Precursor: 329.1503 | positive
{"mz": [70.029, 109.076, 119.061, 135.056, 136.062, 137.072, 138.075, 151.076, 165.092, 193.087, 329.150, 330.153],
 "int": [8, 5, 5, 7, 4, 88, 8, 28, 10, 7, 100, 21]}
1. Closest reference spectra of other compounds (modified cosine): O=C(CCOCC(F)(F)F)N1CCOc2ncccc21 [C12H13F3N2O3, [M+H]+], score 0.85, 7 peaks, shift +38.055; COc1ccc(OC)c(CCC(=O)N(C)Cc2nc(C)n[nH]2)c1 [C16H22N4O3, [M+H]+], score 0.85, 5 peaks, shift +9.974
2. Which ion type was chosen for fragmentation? [M+H]+
3. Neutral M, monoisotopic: 328.1423
4. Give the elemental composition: C18H20N2O4
5. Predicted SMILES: c1c(CCC(=O)N2CCOc3ccncc32)cc(OC)cc1OC
6. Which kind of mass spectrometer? Bruker timsTOF Pro 2
7. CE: 20/40/60 eV combined
8. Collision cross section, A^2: 173.4
